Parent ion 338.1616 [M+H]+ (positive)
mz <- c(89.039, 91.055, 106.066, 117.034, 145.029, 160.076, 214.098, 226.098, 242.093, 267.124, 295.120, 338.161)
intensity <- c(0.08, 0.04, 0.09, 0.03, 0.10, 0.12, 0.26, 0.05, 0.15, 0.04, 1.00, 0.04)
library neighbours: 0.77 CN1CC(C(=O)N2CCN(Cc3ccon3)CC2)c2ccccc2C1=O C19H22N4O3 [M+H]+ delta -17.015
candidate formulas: C18H19N5O2 (+1.3 ppm), C14H27NO6S (-4.7 ppm), C10H23F4N5OS (-4.8 ppm), C12H24ClN5O4 (+7.8 ppm); 38 CHNOPSFCl formulas within 10 ppm
formula: C18H19N5O2
smiles: Cc1cc(NC(=O)C2CN(C)C(=O)c3ccccc32)nn1CCC#N
instrument: Bruker timsTOF Pro 2
collision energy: stepped 20/40/60 eV
ccs: 170.9
